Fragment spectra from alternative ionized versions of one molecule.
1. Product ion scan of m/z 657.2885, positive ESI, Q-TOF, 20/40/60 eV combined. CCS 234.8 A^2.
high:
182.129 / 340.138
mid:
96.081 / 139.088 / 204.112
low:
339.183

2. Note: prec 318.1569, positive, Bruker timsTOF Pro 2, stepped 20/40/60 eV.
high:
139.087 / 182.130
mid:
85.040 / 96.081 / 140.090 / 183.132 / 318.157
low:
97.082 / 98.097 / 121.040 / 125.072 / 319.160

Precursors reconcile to 317.1496 from 657.2885 as [2M+Na]+; 317.1496 from 318.1569 as [M+H]+.
Q: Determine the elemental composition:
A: C15H19N5O3
Q: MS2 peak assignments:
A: from the [M+H]+ precursor, 182.130 C9H16N3O+; 139.087 C7H11N2O+; 125.072 C6H9N2O+; 96.081 C6H10N+; 85.040 C3H5N2O+
Q: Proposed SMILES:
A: n1oc(CN2CCC(N3CCNC3=O)CC2)nc1-c1ccoc1
